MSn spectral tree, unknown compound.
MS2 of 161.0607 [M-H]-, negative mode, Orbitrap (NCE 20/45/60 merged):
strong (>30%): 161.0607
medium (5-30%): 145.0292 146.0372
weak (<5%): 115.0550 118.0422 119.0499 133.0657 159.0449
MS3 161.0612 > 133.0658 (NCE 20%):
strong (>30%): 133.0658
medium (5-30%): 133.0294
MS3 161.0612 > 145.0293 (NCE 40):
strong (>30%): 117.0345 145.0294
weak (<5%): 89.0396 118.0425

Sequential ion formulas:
C10H9O2- -(CO)-> C9H9O-
C10H9O2- -(CH4)-> C9H5O2-
Question: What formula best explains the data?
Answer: C10H10O2
Question: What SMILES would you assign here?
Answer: O=C1CCCc2c(O)cccc21
Question: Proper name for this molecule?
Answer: 5-Hydroxy-1-tetralone
